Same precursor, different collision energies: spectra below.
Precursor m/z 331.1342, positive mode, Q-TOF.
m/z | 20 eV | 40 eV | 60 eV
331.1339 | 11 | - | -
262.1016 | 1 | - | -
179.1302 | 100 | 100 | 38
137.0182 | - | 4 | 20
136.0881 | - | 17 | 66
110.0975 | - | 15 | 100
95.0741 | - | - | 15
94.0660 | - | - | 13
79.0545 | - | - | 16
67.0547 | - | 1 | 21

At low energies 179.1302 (C9H15N4+) dominates the spectrum; 110.0975 (C7H12N+) does so at high energies.
{"adduct": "[M+H]+", "fragments": "179.1302 C9H15N4+, 137.0182 C6H5N2S+, 136.0881 C7H10N3+, 110.0975 C7H12N+, 95.0741 C6H9N+, 94.0660 C6H8N+, 79.0545 C6H7+, 67.0547 C5H7+", "formula": "C15H18N6OS", "smiles": "c1ncn(CC2CCCN(Cc3nc(-c4ccsc4)no3)C2)n1"}
